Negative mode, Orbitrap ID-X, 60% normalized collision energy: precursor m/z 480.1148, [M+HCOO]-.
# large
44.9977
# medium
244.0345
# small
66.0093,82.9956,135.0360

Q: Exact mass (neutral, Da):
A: 435.1165
Q: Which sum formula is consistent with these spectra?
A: C22H18FN5O2S
Q: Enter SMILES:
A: NC(=O)c1cccc(CCNC(=O)c2nc(-c3cccs3)n(-c3cccc(F)c3)n2)c1
